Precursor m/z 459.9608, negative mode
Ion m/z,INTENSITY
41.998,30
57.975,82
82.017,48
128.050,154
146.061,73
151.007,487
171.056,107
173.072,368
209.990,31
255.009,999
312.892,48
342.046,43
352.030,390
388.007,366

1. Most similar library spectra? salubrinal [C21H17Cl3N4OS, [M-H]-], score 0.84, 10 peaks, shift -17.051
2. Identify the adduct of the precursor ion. [M-H]-
3. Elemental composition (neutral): C18H15Cl4N3OS
4. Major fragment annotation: 388.007 C18H12Cl2N3OS-, 352.030 C18H11ClN3OS-, 255.009 C11H9Cl2N2O-, 173.072 C10H9N2O-, 128.050 C9H6N-
5. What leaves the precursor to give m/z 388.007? Cl2H2
6. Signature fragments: 41.998 = cyanate
7. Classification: Cinnamic acid amides
8. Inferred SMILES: C(=CC(=O)NC(NC(=S)Nc1ccc(Cl)cc1)C(Cl)(Cl)Cl)c1ccccc1
9. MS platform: Orbitrap ID-X
10. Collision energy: NCE 15/20/60 merged
